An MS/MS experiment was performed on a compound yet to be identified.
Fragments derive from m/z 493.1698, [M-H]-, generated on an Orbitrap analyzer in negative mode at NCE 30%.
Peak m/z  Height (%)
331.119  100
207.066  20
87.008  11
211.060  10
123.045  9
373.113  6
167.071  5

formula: C24H30O11
name: Syringopicroside
smiles: CC1C(=O)CC2C(C(=O)OCCc3ccc(O)cc3)=COC(OC3OC(CO)C(O)C(O)C3O)C12
